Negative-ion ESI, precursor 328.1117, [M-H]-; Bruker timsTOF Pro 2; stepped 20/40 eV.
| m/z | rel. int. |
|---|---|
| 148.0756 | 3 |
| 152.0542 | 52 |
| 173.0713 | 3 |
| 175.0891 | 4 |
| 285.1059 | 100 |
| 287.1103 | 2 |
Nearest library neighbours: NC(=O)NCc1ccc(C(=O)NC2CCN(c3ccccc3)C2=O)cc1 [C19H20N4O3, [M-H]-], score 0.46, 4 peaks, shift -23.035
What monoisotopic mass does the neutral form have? 329.1198
Formula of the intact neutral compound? C17H19N3O2S
Major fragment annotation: 285.1059 C16H17N2OS-, 175.0891 C10H11N2O-, 152.0542 C8H10NS-
Give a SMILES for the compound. NC(=O)C(NC(=O)CN1CCc2sccc2C1)c1ccccc1
